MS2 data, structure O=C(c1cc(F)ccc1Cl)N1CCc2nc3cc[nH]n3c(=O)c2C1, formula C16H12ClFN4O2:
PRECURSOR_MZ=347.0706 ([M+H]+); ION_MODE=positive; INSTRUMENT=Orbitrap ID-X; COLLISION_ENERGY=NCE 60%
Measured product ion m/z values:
Large (>30%): 80.049; 146.071 [C8H8N3+]; 156.985 [C7H3ClFO+]; 174.066 [C9H8N3O+]
Medium (5-30%): 53.038; 67.029; 81.057; 91.054; 117.057; 118.065; 119.060; 120.055 [C6H6N3+]; 132.055 [C7H6N3+]; 147.055 [C8H7N2O+]; 162.066 [C8H8N3O+]; 165.066; 174.012 [C7H6ClFNO+]
Small (<5%): 65.038; 81.033; 134.071 [C7H8N3+]
